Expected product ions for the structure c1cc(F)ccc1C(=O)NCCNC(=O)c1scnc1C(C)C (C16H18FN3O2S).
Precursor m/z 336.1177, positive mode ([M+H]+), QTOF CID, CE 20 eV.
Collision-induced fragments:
123.025 25 C7H4FO+
128.053 3 C6H10NS+
154.033 100
165.083 19 C9H10FN2+
166.067 11 C9H9FNO+
196.091 13
197.075 11
336.119 44 C16H19FN3O2S+
Collision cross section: 181.8
